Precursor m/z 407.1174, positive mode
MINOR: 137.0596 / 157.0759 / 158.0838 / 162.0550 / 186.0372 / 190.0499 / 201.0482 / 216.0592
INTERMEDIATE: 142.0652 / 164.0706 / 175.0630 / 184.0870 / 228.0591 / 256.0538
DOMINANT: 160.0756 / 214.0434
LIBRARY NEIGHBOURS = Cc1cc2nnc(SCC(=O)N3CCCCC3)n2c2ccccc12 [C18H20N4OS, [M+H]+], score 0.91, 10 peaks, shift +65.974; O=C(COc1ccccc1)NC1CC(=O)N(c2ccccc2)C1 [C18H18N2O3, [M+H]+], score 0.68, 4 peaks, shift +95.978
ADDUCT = [M+H]+
NEUTRAL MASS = 406.1100
FORMULA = C21H18N4O3S
PRECURSOR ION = C21H19N4O3S+
FRAGMENTS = 256.0538 C13H10N3OS+; 228.0591 C12H10N3S+; 214.0434 C11H8N3S+; 190.0499 C10H8NO3+; 184.0870 C11H10N3+; 175.0630 C10H9NO2+; 164.0706 C9H10NO2+; 160.0756 C10H10NO+
GROUPS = amide; thioether; benzene ring; pyridine
SMILES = C1COc2cc(NC(=O)CSc3nnc4cc(C)c5ccccc5n34)ccc2O1
INSTRUMENT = Orbitrap ID-X
COLLISION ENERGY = NCE 60%
